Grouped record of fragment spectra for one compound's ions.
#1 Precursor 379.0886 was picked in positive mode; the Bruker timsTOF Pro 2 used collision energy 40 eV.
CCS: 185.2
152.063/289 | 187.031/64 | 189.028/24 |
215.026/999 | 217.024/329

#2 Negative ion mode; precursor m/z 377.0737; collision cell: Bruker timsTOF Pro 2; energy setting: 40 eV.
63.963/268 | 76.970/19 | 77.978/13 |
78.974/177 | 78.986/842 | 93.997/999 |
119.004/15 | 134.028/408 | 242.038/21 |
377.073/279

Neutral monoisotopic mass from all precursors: 378.0813 from 379.0886 as [M+H]+, 378.0810 from 377.0737 as [M-H]-.
formula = C18H19ClN2O3S
fragments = from the [M+H]+ precursor, 215.026 C13H8ClO+, 187.031 C12H8Cl+, 152.063 C12H8+
smiles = CS(=O)(=O)NC1CCN(C(=O)c2cc(-c3ccccc3)ccc2Cl)C1
